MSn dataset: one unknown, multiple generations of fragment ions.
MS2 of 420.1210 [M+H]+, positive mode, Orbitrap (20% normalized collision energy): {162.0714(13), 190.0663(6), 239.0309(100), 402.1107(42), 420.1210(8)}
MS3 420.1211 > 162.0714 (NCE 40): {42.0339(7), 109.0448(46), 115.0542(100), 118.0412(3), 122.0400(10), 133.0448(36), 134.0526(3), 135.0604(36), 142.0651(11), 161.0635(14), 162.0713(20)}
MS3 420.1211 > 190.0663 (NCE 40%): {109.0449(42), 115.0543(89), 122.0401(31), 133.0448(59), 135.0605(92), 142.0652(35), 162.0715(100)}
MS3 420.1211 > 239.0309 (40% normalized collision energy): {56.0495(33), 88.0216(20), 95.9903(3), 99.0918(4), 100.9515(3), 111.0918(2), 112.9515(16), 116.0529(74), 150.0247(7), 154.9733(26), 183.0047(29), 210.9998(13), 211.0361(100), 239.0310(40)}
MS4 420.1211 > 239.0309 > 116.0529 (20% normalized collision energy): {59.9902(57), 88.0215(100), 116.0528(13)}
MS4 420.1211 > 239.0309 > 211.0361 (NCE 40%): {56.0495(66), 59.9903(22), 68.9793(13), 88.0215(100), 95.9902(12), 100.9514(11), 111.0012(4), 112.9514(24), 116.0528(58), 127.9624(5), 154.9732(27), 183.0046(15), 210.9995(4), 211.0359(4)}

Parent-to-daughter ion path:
C20H23FN3O2S2+ -(C10H14N2O2S2)-> C10H9FN+
C20H23FN3O2S2+ -(C9H14N2OS2)-> C11H9FNO+
C20H23FN3O2S2+ -(C10H12FNO)-> C10H11N2OS2+ -(CO)-> C9H11N2S2+
FORMULA: C20H22FN3O2S2
SMILES: CCN(CC)c1nc2sc(C(=O)N3CCC(O)(c4ccc(F)cc4)C3)cc2s1
